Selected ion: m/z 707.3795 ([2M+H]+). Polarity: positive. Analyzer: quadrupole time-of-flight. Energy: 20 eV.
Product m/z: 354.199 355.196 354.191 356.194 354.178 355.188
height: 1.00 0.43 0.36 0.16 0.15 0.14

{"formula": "C19H23N5O2"}
